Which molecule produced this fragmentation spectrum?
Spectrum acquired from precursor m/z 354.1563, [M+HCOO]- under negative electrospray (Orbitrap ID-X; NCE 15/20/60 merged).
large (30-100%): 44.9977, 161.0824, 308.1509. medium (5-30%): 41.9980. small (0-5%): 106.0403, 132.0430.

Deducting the [M+HCOO]- adduct from the precursor gives 354.1563 - 44.9982 = 309.1581 Da.
Against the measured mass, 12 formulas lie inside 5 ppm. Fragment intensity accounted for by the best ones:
C9H23N7O3S -0.7 ppm, 58%
C17H27NS2 -1.3 ppm, 58%
C13H24FNO6 -2.2 ppm, 58%
C17H19N5O -2.8 ppm, 100%
C9H21ClFN9 -3.7 ppm, 59%
Fragments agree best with C17H19N5O, which has 11 rings plus double bonds and a -2.8 ppm error.
Assign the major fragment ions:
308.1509 C17H18N5O-, loss of formic acid from the adduct (CH2O2)
161.0824 C8H9N4-, loss of C10H11NO3
132.0430 C6H4N4-, loss of C12H16NO3
41.9980 CNO-, loss of C17H20N4O2; cyanate
Bond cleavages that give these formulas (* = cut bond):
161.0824 *Nc1cccn2nc(CC)nc12
132.0430 *Nc1cccn2nc(*)nc12
On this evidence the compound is 3-{2-ETHYL-[1,2,4]TRIAZOLO[1,5-A]PYRIDIN-8-YL}-1-(2-PHENYLETHYL)UREA (C17H19N5O), SMILES CCc1nc2c(NC(=O)NCCc3ccccc3)cccn2n1.
